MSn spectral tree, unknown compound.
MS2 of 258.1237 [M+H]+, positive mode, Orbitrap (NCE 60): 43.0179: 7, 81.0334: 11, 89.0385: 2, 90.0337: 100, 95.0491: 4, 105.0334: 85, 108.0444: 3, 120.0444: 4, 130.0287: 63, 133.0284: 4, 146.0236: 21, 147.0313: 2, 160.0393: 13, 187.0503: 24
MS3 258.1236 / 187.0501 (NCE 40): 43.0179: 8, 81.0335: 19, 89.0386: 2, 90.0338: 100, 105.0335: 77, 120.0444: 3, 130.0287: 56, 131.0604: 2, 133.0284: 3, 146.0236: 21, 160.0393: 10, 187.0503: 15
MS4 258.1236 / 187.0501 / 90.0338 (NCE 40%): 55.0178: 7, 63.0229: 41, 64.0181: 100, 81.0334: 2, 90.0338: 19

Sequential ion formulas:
C14H16N3O2+, minus C4H9N gives C10H7N2O2+, minus C4H3NO2 gives C6H4N+
formula	C14H15N3O2
smiles	Cc1nnc(-c2ccccc2C(=O)N2CCCC2)o1
